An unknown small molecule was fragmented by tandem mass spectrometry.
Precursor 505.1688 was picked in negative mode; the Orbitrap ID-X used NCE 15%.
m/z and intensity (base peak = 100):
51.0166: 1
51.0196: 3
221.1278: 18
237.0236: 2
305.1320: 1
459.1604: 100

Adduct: [M+HCOO]-
Formula: C23H29ClN4O2S
Smiles: Cc1ncc(Cl)cc1NCc1ccc(C(=O)NC(CC2CCCC2)C(=O)NC2CC2)s1
